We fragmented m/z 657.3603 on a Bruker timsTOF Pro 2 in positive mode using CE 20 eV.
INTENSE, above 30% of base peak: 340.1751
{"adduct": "[2M+Na]+", "formula": "C16H23N5O2", "rdbe": "8"}
